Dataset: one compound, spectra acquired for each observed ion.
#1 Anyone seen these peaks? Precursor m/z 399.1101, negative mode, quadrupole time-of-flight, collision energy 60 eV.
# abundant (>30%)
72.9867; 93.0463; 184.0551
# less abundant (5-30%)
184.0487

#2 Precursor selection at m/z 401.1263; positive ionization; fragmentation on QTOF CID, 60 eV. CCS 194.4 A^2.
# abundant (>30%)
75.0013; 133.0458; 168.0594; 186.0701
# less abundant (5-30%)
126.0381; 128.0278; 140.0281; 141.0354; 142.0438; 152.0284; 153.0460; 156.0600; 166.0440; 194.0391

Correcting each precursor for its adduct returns 400.1174 from 399.1101 as [M-H]-; 400.1190 from 401.1263 as [M+H]+.
1. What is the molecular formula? C17H19F3N4O2S
2. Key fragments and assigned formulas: from the [M+H]+ precursor, 168.0594 C7H10N3S+, 142.0438 C5H8N3S+, 140.0281 C5H6N3S+, 128.0278 C4H6N3S+
3. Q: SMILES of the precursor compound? CC(NC(=O)Nc1nnc(C2CCOCC2)s1)c1cccc(C(F)(F)F)c1
